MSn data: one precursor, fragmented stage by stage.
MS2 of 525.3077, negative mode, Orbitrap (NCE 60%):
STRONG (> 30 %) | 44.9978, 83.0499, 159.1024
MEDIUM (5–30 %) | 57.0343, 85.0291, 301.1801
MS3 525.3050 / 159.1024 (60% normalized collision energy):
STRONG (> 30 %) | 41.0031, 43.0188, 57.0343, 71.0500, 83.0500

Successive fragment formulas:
C28H45O9-, minus C20H30O6 gives C8H15O3-
1. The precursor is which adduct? [M+HCOO]-
2. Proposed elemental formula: C27H44O7
3. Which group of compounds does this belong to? Lipids and lipid-like molecules > Steroids and steroid derivatives > Bile acids, alcohols and derivatives
4. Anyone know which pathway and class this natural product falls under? Terpenoids; Steroids; Ecdysteroids
5. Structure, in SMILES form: CC(C)(O)CCC(O)C(C)(O)C1CCC2(O)C3=CC(=O)C4CC(O)C(O)CC4(C)C3CCC12C
6. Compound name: 20-HYDROXYECDYSONE
7. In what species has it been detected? Rhaponticum carthamoides, Ajuga reptans, Rhaponticum integrifolium, Spinacia oleracea and 95 more
